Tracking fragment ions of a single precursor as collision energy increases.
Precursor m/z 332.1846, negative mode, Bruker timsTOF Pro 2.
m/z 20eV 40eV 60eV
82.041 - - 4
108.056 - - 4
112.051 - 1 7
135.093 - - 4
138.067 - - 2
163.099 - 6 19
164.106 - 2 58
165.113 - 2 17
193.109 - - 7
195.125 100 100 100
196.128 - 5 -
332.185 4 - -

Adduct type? [M-H]-. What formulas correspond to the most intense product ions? 195.125 C9H15N4O-, 165.113 C8H13N4-, 163.099 C8H11N4-. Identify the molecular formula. C15H23N7O2. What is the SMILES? COCc1nc(C2CCCCN2C(=O)NCc2ccnn2C)n[nH]1.
